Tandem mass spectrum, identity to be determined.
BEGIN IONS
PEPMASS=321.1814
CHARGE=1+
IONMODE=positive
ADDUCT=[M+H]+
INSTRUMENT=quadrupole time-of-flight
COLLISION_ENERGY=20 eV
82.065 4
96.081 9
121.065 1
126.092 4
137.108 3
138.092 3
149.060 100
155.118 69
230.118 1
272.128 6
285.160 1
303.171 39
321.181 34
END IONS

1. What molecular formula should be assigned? C17H24N2O4
2. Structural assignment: CNC(=O)CC1(O)CCCN(C(=O)c2ccc(C)c(OC)c2)C1
3. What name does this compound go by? 2-[3-hydroxy-1-(3-methoxy-4-methylbenzoyl)piperidin-3-yl]-N-methylacetamide
